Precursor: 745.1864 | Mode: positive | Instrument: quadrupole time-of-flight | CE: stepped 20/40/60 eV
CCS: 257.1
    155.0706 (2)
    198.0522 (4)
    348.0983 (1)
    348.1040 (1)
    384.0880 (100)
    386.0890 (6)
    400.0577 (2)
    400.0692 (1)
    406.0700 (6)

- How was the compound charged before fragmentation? [2M+Na]+
- Which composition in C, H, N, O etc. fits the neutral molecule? C18H19NO5S
- Best-matching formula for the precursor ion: C36H38N2NaO10S2+
- Assign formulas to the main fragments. 384.0880 C18H19NNaO5S+, 198.0522 C10H9NNaO2+
- Groups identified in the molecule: carboxylic acid; methoxy; aniline nitrogen; sulfonamide; benzene ring
- SMILES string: O(C)c1cccc(CS(=O)(=O)N2CCC(C(=O)O)c3ccccc32)c1
